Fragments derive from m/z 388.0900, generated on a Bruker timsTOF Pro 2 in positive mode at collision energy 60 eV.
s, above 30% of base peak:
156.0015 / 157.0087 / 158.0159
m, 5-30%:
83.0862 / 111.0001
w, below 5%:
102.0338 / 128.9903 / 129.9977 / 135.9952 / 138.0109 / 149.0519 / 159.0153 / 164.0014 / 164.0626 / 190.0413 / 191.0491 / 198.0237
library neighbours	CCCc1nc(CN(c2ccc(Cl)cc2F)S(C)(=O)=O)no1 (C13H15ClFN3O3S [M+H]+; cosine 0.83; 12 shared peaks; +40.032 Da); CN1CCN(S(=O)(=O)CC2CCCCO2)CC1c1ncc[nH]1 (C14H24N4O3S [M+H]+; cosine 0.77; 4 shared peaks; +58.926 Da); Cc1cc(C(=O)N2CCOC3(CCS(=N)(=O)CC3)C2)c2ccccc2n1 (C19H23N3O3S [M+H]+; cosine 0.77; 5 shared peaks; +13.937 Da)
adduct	[M+H]+
candidate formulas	C15H16F6NO2P (+1.1 ppm), C16H19ClFN3O3S (+2.0 ppm), C11H22N3O8PS (-9.8 ppm); 170 CHNOPSFCl formulas within 10 ppm
formula	C16H19ClFN3O3S
groups	aniline nitrogen; sulfonamide; benzene ring; aryl fluoride; aryl chloride
smiles	CS(=O)(=O)N(Cc1noc(C2CCCCC2)n1)c1ccc(Cl)cc1F
